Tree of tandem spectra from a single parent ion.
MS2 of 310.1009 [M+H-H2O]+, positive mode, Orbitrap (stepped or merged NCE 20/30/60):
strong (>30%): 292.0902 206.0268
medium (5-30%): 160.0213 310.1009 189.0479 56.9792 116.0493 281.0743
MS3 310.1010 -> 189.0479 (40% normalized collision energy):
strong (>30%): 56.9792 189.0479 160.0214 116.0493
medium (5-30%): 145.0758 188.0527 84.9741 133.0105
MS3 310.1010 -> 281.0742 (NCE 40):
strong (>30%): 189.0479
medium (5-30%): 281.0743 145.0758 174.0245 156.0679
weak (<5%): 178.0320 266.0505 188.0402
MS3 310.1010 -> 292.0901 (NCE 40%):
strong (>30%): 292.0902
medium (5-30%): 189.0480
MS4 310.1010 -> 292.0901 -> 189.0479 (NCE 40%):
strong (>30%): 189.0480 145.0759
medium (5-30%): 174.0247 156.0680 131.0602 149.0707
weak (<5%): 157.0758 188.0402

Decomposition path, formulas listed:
C17H16N3OS+ -(C7H7NO)-> C10H9N2S+
C17H16N3OS+ -(CH3N)-> C16H13N2OS+
C17H16N3OS+ -(H2O)-> C17H14N3S+ -(C7H5N)-> C10H9N2S+
Formula	C17H17N3O2S
Smiles	Cn1cccc1C(O)CNC(=O)c1csc(-c2ccccc2)n1
